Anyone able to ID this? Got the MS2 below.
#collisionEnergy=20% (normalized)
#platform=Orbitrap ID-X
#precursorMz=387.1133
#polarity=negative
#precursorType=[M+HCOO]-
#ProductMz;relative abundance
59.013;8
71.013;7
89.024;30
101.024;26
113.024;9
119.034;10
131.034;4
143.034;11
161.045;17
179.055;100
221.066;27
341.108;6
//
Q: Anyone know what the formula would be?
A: C12H22O11
Q: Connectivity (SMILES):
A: OCC1OC(OCC2OC(O)C(O)C(O)C2O)C(O)C(O)C1O
Q: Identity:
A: melibiose
